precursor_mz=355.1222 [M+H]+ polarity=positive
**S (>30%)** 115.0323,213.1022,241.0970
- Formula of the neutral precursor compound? C18H18N4O2S
- State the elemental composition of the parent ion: C18H19N4O2S+
- Fragment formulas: 241.0970 C14H13N2O2+, 213.1022 C13H13N2O+, 115.0323 C4H7N2S+
- Output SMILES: Cc1ccc(-c2ccc(=O)n(C(C)C(=O)Nc3ncc(C)s3)n2)cc1
- MS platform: Orbitrap ID-X
- CE: 20% (normalized)
